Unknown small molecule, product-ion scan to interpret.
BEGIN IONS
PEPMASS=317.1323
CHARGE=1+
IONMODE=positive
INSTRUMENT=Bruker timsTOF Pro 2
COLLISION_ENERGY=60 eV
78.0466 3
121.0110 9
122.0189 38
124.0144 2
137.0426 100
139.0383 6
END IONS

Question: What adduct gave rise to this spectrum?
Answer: [M+H]+
Question: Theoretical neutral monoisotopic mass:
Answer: 316.1245
Question: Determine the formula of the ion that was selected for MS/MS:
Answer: C17H21N2O2S+
Question: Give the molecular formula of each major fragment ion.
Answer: 137.0426 C8H9S+, 122.0189 C7H6S+, 121.0110 C7H5S+
Question: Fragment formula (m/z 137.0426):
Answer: C8H9S+
Question: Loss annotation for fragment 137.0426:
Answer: C9H12N2O2
Question: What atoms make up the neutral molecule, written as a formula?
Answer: C17H20N2O2S
Question: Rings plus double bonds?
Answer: 9
Question: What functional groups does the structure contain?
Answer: amide, alcohol, aniline nitrogen, thioether, benzene ring
Question: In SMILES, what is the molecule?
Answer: CSc1ccc(CNc2cccc(C(=O)NCCO)c2)cc1
